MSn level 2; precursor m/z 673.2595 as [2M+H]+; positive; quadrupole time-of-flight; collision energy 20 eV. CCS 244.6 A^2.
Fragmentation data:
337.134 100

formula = C15H20N4O3S
